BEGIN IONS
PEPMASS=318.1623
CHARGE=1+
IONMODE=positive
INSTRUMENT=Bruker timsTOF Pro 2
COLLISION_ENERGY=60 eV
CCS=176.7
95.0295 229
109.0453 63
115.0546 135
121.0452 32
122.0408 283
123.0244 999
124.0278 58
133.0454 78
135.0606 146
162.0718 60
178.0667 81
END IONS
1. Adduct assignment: [M+H]+
2. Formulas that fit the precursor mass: C11H26Cl2FN5 (+0.3 ppm), C17H20FN3O2 (+3.4 ppm), C20H19N3O (+7.0 ppm), C15H28NO2PS (-8.9 ppm); 31 CHNOPSFCl formulas within 10 ppm
3. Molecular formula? C17H20FN3O2
4. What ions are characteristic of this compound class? 109.0453 = fluorobenzyl
5. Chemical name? 1-cyclopentyl-3-{2-[2-(4-fluorophenyl)-1,3-oxazol-4-yl]ethyl}urea
6. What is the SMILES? O=C(NCCc1coc(-c2ccc(F)cc2)n1)NC1CCCC1
